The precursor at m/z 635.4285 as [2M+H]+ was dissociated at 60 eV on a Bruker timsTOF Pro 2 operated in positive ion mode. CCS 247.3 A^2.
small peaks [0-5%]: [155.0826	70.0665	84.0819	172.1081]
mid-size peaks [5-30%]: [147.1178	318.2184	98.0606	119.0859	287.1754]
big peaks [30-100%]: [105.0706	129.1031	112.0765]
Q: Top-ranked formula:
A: C18H27N3O2
Q: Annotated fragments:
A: 318.2184 C18H28N3O2+; 147.1178 C11H15+; 129.1031 C6H13N2O+; 112.0765 C6H10NO+; 105.0706 C8H9+
Q: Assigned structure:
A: C1(NC(=O)NCc2ccccc2CC(C)C)CCC(=O)N(C)C1
